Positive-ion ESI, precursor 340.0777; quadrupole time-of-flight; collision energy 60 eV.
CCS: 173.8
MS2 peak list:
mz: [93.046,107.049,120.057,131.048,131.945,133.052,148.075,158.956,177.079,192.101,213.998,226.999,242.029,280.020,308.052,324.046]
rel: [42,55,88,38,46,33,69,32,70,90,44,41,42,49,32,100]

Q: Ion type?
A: [M+H]+
Q: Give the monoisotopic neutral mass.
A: 339.0695
Q: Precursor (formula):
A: C13H19BrN5O+
Q: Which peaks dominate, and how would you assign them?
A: 324.046 C12H15BrN5O+; 308.052 C12H15BrN5+; 280.020 C10H11BrN5+; 213.998 C7H9BrN3+; 93.046 C5H5N2+
Q: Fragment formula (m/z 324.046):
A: C12H15BrN5O+
Q: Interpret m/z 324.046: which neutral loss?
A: CH4
Q: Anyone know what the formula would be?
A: C13H18BrN5O
Q: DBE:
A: 7
Q: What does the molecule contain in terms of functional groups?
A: alcohol; aniline nitrogen; pyrazole; pyrimidine; aryl bromide
Q: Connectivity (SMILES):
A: Cc1nc(C(C)C)nc(Nc2cnn(CCO)c2)c1Br
